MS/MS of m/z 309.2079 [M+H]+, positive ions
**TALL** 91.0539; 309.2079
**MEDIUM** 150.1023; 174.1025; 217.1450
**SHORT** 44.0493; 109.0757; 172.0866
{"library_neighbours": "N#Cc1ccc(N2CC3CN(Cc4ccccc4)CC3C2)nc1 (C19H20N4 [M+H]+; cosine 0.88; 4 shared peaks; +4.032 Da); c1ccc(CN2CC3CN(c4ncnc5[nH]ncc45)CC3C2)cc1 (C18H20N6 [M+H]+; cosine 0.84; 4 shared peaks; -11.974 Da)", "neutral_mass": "308.2001", "formula": "C19H24N4", "precursor_ion": "C19H25N4+", "neutral_losses": "C7H8 (toluene) to 217.1450", "smiles": "Cc1cc(C)nc(N2CC3CN(Cc4ccccc4)CC3C2)n1", "instrument": "Orbitrap ID-X", "collision_energy": "stepped or merged NCE 20/45/60"}
